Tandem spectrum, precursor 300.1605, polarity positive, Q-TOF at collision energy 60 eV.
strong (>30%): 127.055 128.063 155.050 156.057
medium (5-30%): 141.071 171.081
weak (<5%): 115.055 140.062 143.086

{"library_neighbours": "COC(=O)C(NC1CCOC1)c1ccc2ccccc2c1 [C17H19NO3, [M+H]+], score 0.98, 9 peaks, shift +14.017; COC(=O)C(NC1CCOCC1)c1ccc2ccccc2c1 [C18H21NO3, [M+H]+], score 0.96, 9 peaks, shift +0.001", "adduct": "[M+H]+", "formula": "C18H21NO3", "fragments": "171.081 C12H11O+; 156.057 C11H8O+; 155.050 C11H7O+; 141.071 C11H9+; 128.063 C10H8+; 127.055 C10H7+", "smiles": "COC(=O)C(NC1CCCOC1)c1ccc2ccccc2c1"}
